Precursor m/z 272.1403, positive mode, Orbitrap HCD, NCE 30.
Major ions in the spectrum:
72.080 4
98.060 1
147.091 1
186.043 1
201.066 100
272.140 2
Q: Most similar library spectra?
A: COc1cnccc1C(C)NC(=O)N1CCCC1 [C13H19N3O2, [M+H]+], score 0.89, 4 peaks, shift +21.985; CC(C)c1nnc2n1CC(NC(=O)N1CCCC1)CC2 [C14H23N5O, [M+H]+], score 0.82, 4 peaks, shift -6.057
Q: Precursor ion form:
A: [M+H]+
Q: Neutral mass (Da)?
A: 271.1321
Q: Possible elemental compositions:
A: C10H20F3N3S (+0.1 ppm), C8H17N9S (+1.0 ppm), C13H22NO3P (-2.6 ppm), C14H22ClNO2 (-3.3 ppm), C15H17N3O2 (+3.5 ppm); 9 CHNOPSFCl formulas within 5 ppm
Q: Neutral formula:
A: C15H17N3O2
Q: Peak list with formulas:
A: 201.066 C11H9N2O2+; 72.080 C4H10N+
Q: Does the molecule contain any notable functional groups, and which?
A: methoxy, urea, benzene ring, pyridine, pyrrolidine
Q: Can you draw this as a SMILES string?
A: N(C(=O)N1CCCC1)c1ccc2nc(OC)ccc2c1
